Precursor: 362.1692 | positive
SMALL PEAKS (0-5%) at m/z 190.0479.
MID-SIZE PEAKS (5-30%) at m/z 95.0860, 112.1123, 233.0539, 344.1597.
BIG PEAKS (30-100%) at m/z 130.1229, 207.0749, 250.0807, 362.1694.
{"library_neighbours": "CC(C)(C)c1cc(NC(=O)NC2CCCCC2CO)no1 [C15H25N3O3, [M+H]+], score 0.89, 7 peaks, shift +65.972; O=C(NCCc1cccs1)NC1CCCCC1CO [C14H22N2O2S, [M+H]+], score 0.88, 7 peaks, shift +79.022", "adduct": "[M+H]+", "neutral_mass": "361.1613", "candidate_formulas": "C9H22F3N9OS (-0.2 ppm), C16H22F3N3O3 (+1.7 ppm), C12H24N7O4P (-2.3 ppm), C14H22ClF2N7 (+7.2 ppm), C13H26F3N3O3S (-7.7 ppm); 67 CHNOPSFCl formulas within 10 ppm", "formula": "C16H22F3N3O3", "fragments": "344.1597 C16H21F3N3O2+, 250.0807 C9H11F3N3O2+, 207.0749 C8H10F3N2O+, 130.1229 C7H16NO+, 95.0860 C7H11+", "smiles": "O=C(NCc1ccnc(OCC(F)(F)F)c1)NC1CCCCC1CO", "name": "3-[2-(hydroxymethyl)cyclohexyl]-1-{[2-(2,2,2-trifluoroethoxy)pyridin-4-yl]methyl}urea", "instrument": "Bruker timsTOF Pro 2", "collision_energy": "20 eV", "ccs": "179.7"}
